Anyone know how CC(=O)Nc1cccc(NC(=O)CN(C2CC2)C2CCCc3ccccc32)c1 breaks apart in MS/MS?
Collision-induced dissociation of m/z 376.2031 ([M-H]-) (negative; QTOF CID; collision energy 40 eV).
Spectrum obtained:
30-100%: m/z 107.0620; 149.0721; 175.0513; 189.0671
5-30%: m/z 133.0400; 216.0765
0-5%: m/z 218.0929; 376.2042
Collision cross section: 200.7
